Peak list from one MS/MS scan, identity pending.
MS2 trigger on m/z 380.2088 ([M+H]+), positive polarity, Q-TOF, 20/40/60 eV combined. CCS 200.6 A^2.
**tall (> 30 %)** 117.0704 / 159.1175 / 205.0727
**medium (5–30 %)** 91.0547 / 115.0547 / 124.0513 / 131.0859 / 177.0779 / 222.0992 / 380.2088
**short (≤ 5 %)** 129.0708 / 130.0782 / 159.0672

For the [M+H]+ case the neutral comes to 380.2088 - 1.0073 = 379.2015 Da.
Even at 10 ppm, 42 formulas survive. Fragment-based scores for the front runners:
C18H26FN5O3 -1.2 ppm, 100%
C21H25N5O2 +1.8 ppm, 100%
C21H33NOS2 +3.1 ppm, 90%
C18H29N5O2S -7.0 ppm, 100%
Candidate C21H25N5O2 preferred (+1.8 ppm, RDBE 12); candidates such as C18H26FN5O3 achieve the same coverage only with more heteroatom kinds.
Reading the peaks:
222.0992 C9H12N5O2+, loss of C12H14
205.0727 C9H9N4O2+, loss of C12H17N
177.0779 C8H9N4O+, loss of C13H17NO
159.1175 C12H15+, loss of C9H11N5O2
159.0672 C8H7N4+, loss of C13H19NO2
131.0859 C10H11+, loss of C11H15N5O2
117.0704 C9H9+, loss of C12H17N5O2
115.0547 C9H7+, loss of C12H19N5O2
91.0547 C7H7+, loss of C14H19N5O2; benzyl/tropylium
Fragmentation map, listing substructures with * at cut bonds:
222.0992 *NC(=O)CCc1nc2c(cnn2C)c(=O)[nH]1
205.0727 *C(=O)CCc1nc2c(cnn2C)c(=O)[nH]1
177.0779 *CCc1nc2c(cnn2C)c(=O)[nH]1
159.1175 *C1CCC(C)(C)c2ccccc21
Annotation: Cn1ncc2c(=O)[nH]c(CCC(=O)NC3CCC(C)(C)c4ccccc43)nc21, C21H25N5O2
Can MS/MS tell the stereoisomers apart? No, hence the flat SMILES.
